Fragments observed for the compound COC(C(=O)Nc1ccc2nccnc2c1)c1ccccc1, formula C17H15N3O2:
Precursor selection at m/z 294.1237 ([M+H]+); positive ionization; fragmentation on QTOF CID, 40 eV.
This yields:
77.039 4 C6H5+
91.055 5 C7H7+
121.065 23 C8H9O+
129.045 7 C8H5N2+
131.060 2 C8H7N2+
156.056 8 C9H6N3+
219.079 4
232.087 8 C15H10N3+
233.094 5
234.103 100 C15H12N3+
